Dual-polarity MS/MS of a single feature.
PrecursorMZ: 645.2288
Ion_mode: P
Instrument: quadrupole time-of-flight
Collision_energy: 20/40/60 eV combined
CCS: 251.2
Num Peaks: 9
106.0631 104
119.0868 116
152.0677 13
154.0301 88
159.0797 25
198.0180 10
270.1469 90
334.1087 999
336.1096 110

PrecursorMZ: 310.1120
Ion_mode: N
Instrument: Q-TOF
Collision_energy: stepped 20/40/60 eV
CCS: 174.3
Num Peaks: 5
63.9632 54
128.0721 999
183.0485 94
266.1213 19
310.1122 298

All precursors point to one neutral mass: 311.1198 from 645.2288 as [2M+Na]+, 311.1193 from 310.1120 as [M-H]-.
Which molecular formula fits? C15H21NO4S
Exercise: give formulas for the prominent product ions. from the [2M+Na]+ precursor, 334.1087 C15H21NNaO4S+; 154.0301 C5H9NNaOS+; 119.0868 C9H11+; 106.0631 C5H9NNa+
SMILES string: CCc1ccc(CS(=O)(=O)N2CCCCC2C(=O)O)cc1
Name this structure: (2S)-1-[(4-ethylphenyl)methanesulfonyl]piperidine-2-carboxylic acid
